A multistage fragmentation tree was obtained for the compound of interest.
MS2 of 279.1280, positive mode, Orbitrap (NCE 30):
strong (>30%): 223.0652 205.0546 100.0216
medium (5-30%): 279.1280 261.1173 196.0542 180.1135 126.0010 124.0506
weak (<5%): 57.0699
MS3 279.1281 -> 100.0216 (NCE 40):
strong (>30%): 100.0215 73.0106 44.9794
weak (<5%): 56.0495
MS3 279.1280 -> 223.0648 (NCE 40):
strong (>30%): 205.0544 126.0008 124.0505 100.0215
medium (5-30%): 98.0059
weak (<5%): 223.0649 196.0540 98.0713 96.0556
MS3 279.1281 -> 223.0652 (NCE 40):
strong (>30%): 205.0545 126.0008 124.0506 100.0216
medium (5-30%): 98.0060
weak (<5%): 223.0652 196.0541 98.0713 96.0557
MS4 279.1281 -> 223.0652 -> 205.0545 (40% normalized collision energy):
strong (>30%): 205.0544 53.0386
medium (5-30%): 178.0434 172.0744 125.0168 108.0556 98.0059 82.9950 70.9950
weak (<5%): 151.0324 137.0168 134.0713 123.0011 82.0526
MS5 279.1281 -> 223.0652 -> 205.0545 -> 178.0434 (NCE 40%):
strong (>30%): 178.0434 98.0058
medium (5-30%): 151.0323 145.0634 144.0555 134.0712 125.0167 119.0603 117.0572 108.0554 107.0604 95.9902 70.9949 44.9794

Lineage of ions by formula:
C13H19N4OS+ -(C9H13N3O)-> C4H6NS+
C13H19N4OS+ -(C4H8)-> C9H11N4OS+ -(H2O)-> C9H9N4S+ -(CHN)-> C8H8N3S+
{"adduct": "[M+H]+", "formula": "C13H18N4OS", "smiles": "CCC(C)n1nc(NC(=O)c2scnc2C)cc1C"}
